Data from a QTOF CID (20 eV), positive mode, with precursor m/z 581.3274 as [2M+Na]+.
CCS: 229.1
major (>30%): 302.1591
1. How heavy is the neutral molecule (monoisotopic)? 279.1695
2. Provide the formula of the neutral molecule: C13H21N5O2
